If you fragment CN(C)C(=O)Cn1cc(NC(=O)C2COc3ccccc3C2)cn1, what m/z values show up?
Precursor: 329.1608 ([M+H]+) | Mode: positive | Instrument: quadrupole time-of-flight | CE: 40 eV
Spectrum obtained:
Product m/z;rel. int.
86.060;7
96.056;24
105.070;50
107.049;6
108.056;3
110.048;3
123.056;5
133.065;100
150.067;17
169.109;22
205.108;3
213.066;8
223.119;5
227.083;6
229.098;7
256.109;65
CCS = 183.9
